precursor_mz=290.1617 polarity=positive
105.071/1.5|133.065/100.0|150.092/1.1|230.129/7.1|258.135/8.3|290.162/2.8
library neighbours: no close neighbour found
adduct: [M+H]+
formula: C14H19N5O2
groups: amide, methoxy, benzene ring
smiles: n1[nH]nnc1C(C)(COC)NC(=O)c1ccc(CC)cc1
name: 4-ethyl-N-[1-methoxy-2-(2H-1,2,3,4-tetrazol-5-yl)propan-2-yl]benzamide
instrument: Bruker timsTOF Pro 2
collision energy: 20 eV
ccs: 170.5
